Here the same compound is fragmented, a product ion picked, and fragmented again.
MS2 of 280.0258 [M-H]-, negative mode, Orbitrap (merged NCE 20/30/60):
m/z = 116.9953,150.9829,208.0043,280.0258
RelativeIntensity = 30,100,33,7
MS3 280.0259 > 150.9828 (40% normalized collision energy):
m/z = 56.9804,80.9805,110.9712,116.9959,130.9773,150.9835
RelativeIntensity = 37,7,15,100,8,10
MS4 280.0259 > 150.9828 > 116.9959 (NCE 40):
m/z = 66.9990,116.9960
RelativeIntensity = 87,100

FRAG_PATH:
C10H9F3NO3S- -(C5H7NO3)-> C5H2F3S- -(H2S)-> C5F3-
Molecular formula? C10H10F3NO3S. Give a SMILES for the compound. FC(F)(F)c1sccc1C(=O)N(C)CCC(=O)O.
